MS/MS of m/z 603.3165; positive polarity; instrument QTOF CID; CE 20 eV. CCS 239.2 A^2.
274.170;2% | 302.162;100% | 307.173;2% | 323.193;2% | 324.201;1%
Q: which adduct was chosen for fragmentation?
[2M+H]+
What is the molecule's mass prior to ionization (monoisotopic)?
301.1539
Which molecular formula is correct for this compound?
C15H19N5O2
What's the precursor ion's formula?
C30H39N10O4+
What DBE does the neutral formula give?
9
Top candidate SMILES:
CC(C)CC1C(=O)NCCN1C(=O)c1cnc2cccnn12
